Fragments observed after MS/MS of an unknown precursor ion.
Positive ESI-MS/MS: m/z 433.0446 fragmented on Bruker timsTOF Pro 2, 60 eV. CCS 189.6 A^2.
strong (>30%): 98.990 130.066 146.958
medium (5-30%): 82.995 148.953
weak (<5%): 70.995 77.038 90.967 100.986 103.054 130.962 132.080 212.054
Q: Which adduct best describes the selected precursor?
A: [M+H]+
Q: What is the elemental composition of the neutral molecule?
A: C20H17ClN2O3S2
Q: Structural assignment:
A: O=C(Nc1ccccc1Cl)C1Cc2ccccc2CN1S(=O)(=O)c1cccs1
